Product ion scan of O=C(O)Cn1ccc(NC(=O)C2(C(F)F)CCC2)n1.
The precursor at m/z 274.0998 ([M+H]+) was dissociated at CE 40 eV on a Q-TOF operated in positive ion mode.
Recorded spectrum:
|Mass|I|assignment|
|:-:|:-:|:-:|
|77.0201|90|C3H3F2+|
|85.0451|287|C5H6F+|
|96.0563|122||
|97.0403|88||
|105.0511|189|C5H7F2+|
|122.0355|999||
|152.0463|101||
|160.0877|171||
|180.0575|85||
|200.0639|100|C8H8F2N3O+|
|228.0585|156|C9H8F2N3O2+|
|228.0952|228|C10H12F2N3O+|
